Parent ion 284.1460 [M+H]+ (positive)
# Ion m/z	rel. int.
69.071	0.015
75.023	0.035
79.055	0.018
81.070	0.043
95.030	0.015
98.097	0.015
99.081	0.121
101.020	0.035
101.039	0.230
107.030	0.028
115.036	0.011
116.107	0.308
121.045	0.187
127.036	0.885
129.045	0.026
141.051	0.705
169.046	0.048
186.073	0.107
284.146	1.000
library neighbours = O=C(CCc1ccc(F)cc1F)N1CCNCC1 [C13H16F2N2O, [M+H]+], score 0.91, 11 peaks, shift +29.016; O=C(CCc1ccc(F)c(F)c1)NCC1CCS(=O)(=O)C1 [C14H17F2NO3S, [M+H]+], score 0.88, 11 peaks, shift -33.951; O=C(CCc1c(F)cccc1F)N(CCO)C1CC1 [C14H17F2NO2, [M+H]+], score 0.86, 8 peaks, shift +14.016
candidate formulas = C15H19F2NO2 (+1.2 ppm), C12H26ClNO2S (+5.1 ppm), C8H16F3N7O (+6.6 ppm), C13H18F5N (+9.8 ppm); 18 CHNOPSFCl formulas within 10 ppm
formula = C15H19F2NO2
fragments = 141.051 C8H7F2+; 127.036 C7H5F2+; 116.107 C6H14NO+
smiles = CC(NC(=O)CCc1ccc(F)cc1F)C1CCOC1
instrument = Bruker timsTOF Pro 2
collision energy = 20/40/60 eV combined
ccs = 160.1
